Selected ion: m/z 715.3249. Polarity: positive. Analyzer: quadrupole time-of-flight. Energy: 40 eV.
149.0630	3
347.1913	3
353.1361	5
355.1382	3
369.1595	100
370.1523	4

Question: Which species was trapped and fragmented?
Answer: [2M+Na]+
Question: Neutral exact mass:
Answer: 346.1681
Question: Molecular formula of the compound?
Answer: C22H22N2O2
Question: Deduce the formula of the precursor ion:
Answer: C44H44N4NaO4+
